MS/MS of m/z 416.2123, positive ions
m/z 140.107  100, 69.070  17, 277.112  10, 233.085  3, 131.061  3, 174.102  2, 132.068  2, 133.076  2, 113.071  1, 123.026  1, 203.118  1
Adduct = [M+H]+
Candidate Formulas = C17H32ClF2N3O4 (+0.2 ppm), C19H23F2N9 (+1.4 ppm), C21H29N5O2S (+2.0 ppm), C22H30N3O3P (+6.1 ppm), C21H32F2NO3P (-9.1 ppm); 86 CHNOPSFCl formulas within 10 ppm
Formula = C21H29N5O2S
Fragments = 277.112 C13H17N4OS+; 140.107 C8H14NO+; 69.070 C5H9+
Smiles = Cc1cccc(-n2c(SCCNC(=O)C3CCCC3)nnc2N2CCOCC2)c1
Name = N-(2-{[4-(3-methylphenyl)-5-(morpholin-4-yl)-4H-1,2,4-triazol-3-yl]sulfanyl}ethyl)cyclopentanecarboxamide
Instrument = Bruker timsTOF Pro 2
Collision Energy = 60 eV
Ccs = 208.9
